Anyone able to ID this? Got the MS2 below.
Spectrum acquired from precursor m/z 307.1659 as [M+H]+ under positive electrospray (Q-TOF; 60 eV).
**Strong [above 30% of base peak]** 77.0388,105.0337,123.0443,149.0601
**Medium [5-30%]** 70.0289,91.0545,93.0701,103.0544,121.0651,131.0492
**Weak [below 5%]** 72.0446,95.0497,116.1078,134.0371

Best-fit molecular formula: C16H22N2O4
Deduced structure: CCC1CN(C(=O)NCc2ccc3c(c2)OCCO3)CCO1
Annotated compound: N-[(2,3-dihydro-1,4-benzodioxin-6-yl)methyl]-2-ethylmorpholine-4-carboxamide
